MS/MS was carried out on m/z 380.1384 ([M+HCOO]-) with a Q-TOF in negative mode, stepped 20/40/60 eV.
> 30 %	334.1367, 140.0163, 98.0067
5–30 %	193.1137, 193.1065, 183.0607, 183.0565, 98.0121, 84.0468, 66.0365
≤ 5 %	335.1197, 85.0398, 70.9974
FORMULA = C15H21N5O2S
SMILES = Cc1csc(C2CN(C(=O)NCCc3ccnn3C)CCO2)n1
